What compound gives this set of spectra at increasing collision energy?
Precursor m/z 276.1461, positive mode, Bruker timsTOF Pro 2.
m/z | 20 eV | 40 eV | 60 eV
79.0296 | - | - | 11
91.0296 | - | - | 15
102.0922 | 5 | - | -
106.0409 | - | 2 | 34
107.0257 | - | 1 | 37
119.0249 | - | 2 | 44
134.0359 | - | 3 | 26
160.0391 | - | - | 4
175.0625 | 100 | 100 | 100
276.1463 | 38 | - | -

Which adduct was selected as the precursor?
[M+H]+
Q: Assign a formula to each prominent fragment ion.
175.0625 C8H7N4O+, 79.0296 C4H3N2+
What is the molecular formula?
C13H17N5O2
Structure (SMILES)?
Cc1nc2ccc(NC(=O)N3CCCC(O)C3)cn2n1
